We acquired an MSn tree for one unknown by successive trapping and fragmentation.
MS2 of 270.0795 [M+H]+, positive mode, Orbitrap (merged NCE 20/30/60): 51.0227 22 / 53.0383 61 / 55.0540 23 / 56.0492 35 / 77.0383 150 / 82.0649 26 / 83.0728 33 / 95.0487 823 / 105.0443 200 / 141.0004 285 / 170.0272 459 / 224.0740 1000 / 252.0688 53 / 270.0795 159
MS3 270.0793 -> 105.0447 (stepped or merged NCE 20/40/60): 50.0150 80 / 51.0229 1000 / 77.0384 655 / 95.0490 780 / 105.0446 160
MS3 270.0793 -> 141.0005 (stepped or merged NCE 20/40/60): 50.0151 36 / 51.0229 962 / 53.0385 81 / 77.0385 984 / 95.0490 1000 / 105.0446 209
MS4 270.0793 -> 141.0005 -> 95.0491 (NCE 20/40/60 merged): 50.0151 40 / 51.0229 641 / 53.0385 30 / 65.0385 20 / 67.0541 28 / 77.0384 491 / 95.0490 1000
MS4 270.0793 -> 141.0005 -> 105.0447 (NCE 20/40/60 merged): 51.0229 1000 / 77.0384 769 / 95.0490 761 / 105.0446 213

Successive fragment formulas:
C12H16NO4S+ -(C6H11NO2)-> C6H5O2S+
What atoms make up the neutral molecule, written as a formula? C12H15NO4S. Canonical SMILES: O=C(O)C1CCCN(S(=O)(=O)c2ccccc2)C1. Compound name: 1-(phenylsulfonyl)piperidine-3-carboxylic acid.
